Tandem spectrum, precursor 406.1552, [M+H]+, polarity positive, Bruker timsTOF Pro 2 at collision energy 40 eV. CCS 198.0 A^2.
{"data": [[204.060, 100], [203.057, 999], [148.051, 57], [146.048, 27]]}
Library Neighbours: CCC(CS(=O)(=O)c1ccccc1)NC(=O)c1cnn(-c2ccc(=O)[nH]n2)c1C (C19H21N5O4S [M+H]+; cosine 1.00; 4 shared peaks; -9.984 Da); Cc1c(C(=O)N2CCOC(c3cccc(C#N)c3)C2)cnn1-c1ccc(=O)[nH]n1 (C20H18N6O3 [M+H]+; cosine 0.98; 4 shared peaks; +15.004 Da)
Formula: C18H23N5O4S
Smiles: c1cc(-n2ncc(C(=O)N3CCS(=O)(=O)C4(CCCCC4)C3)c2C)n[nH]c1=O
